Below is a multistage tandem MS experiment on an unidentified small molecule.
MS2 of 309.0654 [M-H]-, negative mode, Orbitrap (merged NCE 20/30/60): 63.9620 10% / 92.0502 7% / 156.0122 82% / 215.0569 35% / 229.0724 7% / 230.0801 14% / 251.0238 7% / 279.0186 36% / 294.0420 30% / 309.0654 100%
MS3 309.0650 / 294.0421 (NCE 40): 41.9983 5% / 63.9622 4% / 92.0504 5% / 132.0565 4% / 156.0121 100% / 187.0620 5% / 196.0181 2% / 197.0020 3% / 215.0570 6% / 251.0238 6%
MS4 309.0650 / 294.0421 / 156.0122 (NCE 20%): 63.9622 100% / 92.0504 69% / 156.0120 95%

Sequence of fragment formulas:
C12H13N4O4S-, minus CH3 gives C11H10N4O4S-, minus C5H4N3O2 gives C6H6NO2S-
{"formula": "C12H14N4O4S", "class": "Benzenoids > Benzene and substituted derivatives > Benzenesulfonamides", "smiles": "COc1ncnc(NS(=O)(=O)c2ccc(N)cc2)c1OC", "name": "Sulfadoxine"}
